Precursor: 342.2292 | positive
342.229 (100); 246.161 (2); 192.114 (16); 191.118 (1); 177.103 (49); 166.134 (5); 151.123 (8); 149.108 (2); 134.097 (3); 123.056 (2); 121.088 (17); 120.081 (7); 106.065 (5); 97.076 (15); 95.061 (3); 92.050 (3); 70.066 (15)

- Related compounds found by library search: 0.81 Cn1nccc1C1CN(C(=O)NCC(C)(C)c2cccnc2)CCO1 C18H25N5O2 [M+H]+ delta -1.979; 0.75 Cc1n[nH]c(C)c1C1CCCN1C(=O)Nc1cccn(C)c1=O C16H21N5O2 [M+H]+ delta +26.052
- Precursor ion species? [M+H]+
- Candidate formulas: C19H27N5O (+1.1 ppm), C14H27F4N5 (+4.9 ppm), C13H32ClN5O3 (+7.5 ppm), C19H32FNOS (+9.0 ppm), C11H28FN7O4 (+9.5 ppm); 19 CHNOPSFCl formulas within 10 ppm
- Proposed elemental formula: C19H27N5O
- Formula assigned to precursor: C19H28N5O+
- What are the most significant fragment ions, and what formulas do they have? 192.114 C10H14N3O+, 177.103 C10H13N2O+, 166.134 C9H16N3+, 151.123 C9H15N2+, 121.088 C8H11N+, 120.081 C8H10N+, 97.076 C5H9N2+, 70.066 C4H8N+
- Which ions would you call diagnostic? 70.066 = pyrrolinium (proline/pyrrolidine immonium)
- What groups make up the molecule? urea, pyridine, pyrrolidine, pyrazole
- SMILES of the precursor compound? Cn1nccc1CC1CCCN1C(=O)NCC(C)(C)c1cccnc1
- Instrument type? Bruker timsTOF Pro 2
- Which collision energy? 20/40/60 eV combined
- CCS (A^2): 176.6
